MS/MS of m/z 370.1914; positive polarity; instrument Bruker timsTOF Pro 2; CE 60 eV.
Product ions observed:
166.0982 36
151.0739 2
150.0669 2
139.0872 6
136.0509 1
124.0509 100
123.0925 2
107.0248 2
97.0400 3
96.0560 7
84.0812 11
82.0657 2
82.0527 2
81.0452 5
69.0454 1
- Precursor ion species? [M+H]+
- So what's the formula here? C16H27N5O3S
- Anyone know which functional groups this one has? sulfonamide; urea; piperidine; pyrazole
- Canonical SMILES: C1CC(N2CCCS2(=O)=O)CN(C(=O)Nc2cn(C)nc2C(C)C)C1
